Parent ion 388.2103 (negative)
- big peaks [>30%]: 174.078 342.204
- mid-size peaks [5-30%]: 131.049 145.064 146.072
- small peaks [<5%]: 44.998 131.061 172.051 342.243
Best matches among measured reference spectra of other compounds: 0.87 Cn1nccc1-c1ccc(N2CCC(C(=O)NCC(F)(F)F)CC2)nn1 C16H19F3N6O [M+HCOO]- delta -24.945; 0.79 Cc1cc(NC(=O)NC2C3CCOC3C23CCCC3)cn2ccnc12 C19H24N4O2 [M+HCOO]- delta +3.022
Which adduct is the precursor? [M+HCOO]-
Which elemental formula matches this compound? C17H25N7O
Determine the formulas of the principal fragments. 342.204 C17H24N7O-, 174.078 C8H8N5-, 146.072 C8H8N3-
Enter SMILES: c1(-n2nnnc2C)cccc(NC(=O)NCCN2CCC(C)CC2)c1
Instrument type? Orbitrap ID-X, MSn scans merged into one pseudo-MS2
Energy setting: NCE 15/20/40/60 merged
